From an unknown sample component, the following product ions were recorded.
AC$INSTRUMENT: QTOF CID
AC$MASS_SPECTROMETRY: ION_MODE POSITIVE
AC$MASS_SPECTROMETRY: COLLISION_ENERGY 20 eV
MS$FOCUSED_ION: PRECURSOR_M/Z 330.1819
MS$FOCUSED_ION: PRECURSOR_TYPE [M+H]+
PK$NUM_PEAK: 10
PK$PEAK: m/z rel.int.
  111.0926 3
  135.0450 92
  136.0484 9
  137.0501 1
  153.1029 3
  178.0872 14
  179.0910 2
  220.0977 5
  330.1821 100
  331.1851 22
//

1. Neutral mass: 329.1739
2. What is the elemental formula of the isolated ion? C18H24N3O3+
3. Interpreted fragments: 220.0977 C12H14NO3+; 178.0872 C10H12NO2+; 135.0450 C8H7O2+
4. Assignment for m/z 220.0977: C12H14NO3+
5. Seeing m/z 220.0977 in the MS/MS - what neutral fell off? C6H10N2
6. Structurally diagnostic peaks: 135.0450 = methylenedioxybenzyl or methoxybenzoyl
7. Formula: C18H23N3O3
8. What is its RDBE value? 9
9. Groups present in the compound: amide, methoxy, benzene ring, morpholine, pyrazole
10. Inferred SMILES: COc1ccc(C(=O)N2CCOCC2c2c(C)nn(C)c2C)cc1
